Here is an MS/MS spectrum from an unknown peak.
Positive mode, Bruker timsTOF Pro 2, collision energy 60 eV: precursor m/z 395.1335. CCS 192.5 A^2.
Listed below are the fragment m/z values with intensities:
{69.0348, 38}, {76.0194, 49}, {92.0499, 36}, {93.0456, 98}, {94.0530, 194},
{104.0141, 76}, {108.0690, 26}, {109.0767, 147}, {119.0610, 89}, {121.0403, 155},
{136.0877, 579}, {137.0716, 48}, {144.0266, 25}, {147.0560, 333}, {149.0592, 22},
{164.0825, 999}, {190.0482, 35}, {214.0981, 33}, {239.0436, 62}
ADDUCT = [M+H]+
FORMULA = C18H17F3N4O3
GROUPS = amide, pyridine, trifluoromethyl
SMILES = O=C(NCCOc1ncccc1C(F)(F)F)c1ccnc(NC(=O)C2CC2)c1
